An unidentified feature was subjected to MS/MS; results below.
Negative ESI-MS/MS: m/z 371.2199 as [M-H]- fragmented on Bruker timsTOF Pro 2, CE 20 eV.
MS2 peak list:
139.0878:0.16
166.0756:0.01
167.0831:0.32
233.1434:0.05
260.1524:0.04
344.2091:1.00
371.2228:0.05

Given [M-H]-, one obtains M = 371.2199 + 1.0073 = 372.2272 Da.
Formula: C19H28N6O2, -0.5 ppm, RDBE 9 (one of 42 candidates at 10 ppm).
Product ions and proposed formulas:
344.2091 C18H26N5O2-, loss of hydrogen cyanide (CHN)
260.1524 C13H18N5O-, loss of C6H9NO
167.0831 C8H11N2O2-, loss of C11H16N4
139.0878 C7H11N2O-, loss of C12H16N4O
Suggested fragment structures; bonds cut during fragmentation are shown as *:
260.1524 *Cc1noc(C2CCc3nnn(CC(C)C)c3C2)n1
Record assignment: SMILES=CC(C)Cn1nnc2c1CC(c1nc(CC(=O)NC3CCCC3)no1)CC2; formula=C19H28N6O2
